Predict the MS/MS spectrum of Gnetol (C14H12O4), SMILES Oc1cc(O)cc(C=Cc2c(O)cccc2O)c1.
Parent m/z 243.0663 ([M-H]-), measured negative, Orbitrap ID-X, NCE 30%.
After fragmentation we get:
mz	height %	Ion
225.056	100	C14H9O3-
199.077	62	C13H11O2-
243.066	56	C14H11O4-
181.066	40	C13H9O-
228.043	25
175.077	23
201.056	23
157.066	20
175.040	16
215.071	14	C13H11O3-
159.045	13
185.024	9
131.050	8
